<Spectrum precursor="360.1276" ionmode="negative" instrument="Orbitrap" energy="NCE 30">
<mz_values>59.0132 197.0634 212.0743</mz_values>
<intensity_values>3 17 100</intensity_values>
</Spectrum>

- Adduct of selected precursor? [M-H]-
- If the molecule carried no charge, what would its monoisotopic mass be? 361.1348
- Candidate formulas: C19H23NO4S (+0.3 ppm), C11H19N7O7 (+0.8 ppm), C9H19ClF3N9O (-1.2 ppm), C19H21ClFN3O (-2.3 ppm), C20H24FNS2 (+4.0 ppm); 39 CHNOPSFCl formulas within 5 ppm
- Write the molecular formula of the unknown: C19H23NO4S
- Which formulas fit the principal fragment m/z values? 212.0743 C10H14NO2S-; 197.0634 C10H13O2S-; 59.0132 C2H3O2-
- Which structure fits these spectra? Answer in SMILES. C(C)c1ccc(CC)c(S(=O)(=O)NC(CC(=O)O)c2ccccc2)c1
